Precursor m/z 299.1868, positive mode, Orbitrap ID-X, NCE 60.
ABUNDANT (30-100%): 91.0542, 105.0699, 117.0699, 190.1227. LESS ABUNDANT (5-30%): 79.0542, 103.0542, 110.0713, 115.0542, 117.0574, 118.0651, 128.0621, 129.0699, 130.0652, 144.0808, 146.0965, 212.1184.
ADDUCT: [M+H]+
FORMULA: C17H22N4O
SMILES: Cc1cc(NC(CN2CCOCC2)c2ccccc2)ncn1
